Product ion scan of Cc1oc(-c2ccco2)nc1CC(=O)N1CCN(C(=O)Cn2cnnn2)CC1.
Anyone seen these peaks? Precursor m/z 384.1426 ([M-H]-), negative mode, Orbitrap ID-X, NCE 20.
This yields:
97.040 8
124.051 4
140.082 17
162.055 82 C9H8NO2-
167.093 7 C7H11N4O-
274.119 100 C14H16N3O3-
329.125 6
